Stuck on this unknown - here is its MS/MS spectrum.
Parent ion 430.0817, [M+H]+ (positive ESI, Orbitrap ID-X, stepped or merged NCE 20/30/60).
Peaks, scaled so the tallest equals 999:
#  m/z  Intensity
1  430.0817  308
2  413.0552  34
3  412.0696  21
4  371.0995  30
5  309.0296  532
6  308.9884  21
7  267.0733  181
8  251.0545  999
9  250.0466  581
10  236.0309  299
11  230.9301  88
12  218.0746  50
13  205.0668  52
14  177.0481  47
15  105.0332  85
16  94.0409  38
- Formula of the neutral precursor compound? C19H19N5OS3
- In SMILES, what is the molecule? n1c(SC)nc2sc3c(c2c1NNC(=S)NC(=O)c1ccccc1)CCCC3
